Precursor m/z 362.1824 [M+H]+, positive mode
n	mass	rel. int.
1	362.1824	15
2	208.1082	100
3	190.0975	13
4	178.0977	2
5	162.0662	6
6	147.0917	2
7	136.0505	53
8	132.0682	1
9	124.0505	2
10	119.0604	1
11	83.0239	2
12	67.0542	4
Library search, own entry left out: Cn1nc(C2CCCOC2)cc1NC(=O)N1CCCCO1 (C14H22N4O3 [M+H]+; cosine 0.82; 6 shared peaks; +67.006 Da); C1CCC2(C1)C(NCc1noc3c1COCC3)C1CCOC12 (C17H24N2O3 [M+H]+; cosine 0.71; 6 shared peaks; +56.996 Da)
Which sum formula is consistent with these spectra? C17H23N5O4
Can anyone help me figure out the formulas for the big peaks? 208.1082 C10H14N3O2+, 190.0975 C10H12N3O+, 162.0662 C8H8N3O+, 136.0505 C6H6N3O+, 67.0542 C5H7+
Structure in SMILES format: CC(C)c1cc(NC(=O)C(=O)Nc2cc(C3CCCOC3)nn2C)no1
MS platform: Orbitrap ID-X
Energy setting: NCE 20/30/60 merged
